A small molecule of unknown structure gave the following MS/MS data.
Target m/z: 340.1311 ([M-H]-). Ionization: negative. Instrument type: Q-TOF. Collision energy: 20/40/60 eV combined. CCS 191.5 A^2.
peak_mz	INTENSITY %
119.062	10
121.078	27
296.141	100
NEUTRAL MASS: 341.1376
PRECURSOR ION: C18H18N3O4-
FRAGMENTS: 296.141 C17H18N3O2-; 121.078 C7H9N2-; 119.062 C7H7N2-
NEUTRAL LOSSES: CO2 (carbon dioxide) to 296.141
FORMULA: C18H19N3O4
RDBE: 11
GROUPS: carboxylic acid, amide, benzene ring, pyrazole
SMILES: O=C(NC(C(=O)O)c1ccc2c(c1)CCO2)c1n[nH]c2c1CCCC2
NAME: 2-(2,3-dihydro-1-benzofuran-5-yl)-2-[(4,5,6,7-tetrahydro-1H-indazol-3-yl)formamido]acetic acid
